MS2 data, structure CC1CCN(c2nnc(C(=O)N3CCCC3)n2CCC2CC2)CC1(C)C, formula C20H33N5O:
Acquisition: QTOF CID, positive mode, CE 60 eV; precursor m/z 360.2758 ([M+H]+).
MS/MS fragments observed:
72.081 2
123.031 14
138.128 5
153.139 2
194.104 4
221.140 100
239.151 3
292.214 7
Ion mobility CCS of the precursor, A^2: 191.7
